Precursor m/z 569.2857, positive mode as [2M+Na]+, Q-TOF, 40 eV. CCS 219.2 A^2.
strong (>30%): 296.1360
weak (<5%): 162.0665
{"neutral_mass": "273.1477", "formula": "C15H19N3O2", "name": "1-[(1H-imidazol-4-yl)methyl]-5-(3-methoxyphenyl)pyrrolidin-3-ol", "smiles": "COc1cccc(C2CC(O)CN2Cc2c[nH]cn2)c1"}
